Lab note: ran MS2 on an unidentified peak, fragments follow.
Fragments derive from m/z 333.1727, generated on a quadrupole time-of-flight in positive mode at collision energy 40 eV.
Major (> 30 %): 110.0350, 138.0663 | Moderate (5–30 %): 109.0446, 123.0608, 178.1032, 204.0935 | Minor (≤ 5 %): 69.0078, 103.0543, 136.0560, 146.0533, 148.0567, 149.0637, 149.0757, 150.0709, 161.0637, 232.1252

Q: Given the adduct [M+H]+, what is the neutral mass? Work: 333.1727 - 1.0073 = 332.1654 Da.
Elemental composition C17H21FN4O2 (+1.7 ppm, RDBE 9), picked from 42 formulas within 10 ppm.
Fragment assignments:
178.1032 C11H13FN+, loss of C6H9N3O2
146.0533 C10H7F+, loss of C7H15N4O2
138.0663 C6H8N3O+, loss of C11H14FNO
136.0560 C8H7FN+, loss of C9H15N3O2
123.0608 C8H8F+, loss of C9H14N4O2
110.0350 C4H4N3O+, loss of C13H18FNO
109.0446 C7H6F+, loss of C10H16N4O2; fluorobenzyl
103.0543 C8H7+, loss of C9H15FN4O2
Annotated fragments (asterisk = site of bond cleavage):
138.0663 *C(=O)c1nn(CC)nc1C
123.0608 *CC(*)c1ccc(F)cc1
110.0350 *C(=O)c1nn(*)nc1C
109.0446 *C(*)c1ccc(F)cc1
Our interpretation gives 4-(2-ethyl-5-methyl-2H-1,2,3-triazole-4-carbonyl)-2-(4-fluorophenyl)-6-methylmorpholine (C17H21FN4O2): CCn1nc(C)c(C(=O)N2CC(C)OC(c3ccc(F)cc3)C2)n1
Alternative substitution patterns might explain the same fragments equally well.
